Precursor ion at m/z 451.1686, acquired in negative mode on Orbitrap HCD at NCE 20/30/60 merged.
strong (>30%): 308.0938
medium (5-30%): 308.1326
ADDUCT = [M-H]-
FORMULA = C26H21FN6O
FRAGMENTS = 308.1326 C17H15FN5-
CLASS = Pyrazoles
SMILES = CCc1nn2c(nnc3c(=O)n(CCc4c[nH]c5ccccc45)ccc32)c1-c1ccc(F)cc1
